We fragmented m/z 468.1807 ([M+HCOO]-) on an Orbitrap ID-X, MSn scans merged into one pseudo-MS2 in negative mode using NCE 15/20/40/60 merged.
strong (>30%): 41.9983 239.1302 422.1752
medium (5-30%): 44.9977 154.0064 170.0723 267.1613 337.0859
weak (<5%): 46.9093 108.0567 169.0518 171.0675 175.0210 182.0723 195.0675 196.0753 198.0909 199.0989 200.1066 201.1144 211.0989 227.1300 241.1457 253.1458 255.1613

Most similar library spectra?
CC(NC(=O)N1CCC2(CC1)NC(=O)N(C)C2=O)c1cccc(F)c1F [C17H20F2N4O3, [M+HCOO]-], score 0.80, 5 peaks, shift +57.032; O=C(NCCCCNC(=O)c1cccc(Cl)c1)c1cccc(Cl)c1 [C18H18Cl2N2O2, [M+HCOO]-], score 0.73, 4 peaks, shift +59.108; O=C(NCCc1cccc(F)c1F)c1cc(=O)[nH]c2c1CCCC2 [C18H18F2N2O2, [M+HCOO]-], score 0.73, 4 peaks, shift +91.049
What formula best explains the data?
C23H26ClN5O
What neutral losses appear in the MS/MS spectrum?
CH2O2 (formic acid from the adduct) to 422.1752
Class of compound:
Piperidines
Functional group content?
amide; benzene ring; pyridine; piperidine; aryl chloride
Structure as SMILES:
O=C(c1ccccc1Cl)N1CCC2(CC1)Nc1cccnc1N=C2NC1CCCC1
Name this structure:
1-(2-CHLOROBENZOYL)-N-CYCLOPENTYL-1'H-SPIRO[PIPERIDINE-4,2'-PYRIDO[2,3-B]PYRAZIN]-3'-AMINE
